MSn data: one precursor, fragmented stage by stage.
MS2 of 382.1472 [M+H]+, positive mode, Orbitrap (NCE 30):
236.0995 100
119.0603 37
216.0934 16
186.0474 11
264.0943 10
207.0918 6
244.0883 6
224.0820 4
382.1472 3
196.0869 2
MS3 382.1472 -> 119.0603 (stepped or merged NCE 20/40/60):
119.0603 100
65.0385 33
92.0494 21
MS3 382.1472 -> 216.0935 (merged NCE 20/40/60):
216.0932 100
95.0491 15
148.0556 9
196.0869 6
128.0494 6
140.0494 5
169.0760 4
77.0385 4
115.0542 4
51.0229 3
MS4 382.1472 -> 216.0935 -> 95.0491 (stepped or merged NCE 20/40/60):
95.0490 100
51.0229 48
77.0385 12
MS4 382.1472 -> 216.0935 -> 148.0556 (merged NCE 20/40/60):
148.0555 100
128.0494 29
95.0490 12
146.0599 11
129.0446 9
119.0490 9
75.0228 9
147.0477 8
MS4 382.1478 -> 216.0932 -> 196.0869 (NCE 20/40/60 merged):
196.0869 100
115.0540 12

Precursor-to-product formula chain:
C20H18F2N5O+ -(C13H11F2N3O)-> C7H7N2+
C20H18F2N5O+ -(C8H7FN2O)-> C12H11FN3+ -(FH)-> C12H10N3+
formula: C20H17F2N5O
smiles: Cn1ncc(NC(=O)C(c2ccccc2)n2cnc3ccccc32)c1C(F)F
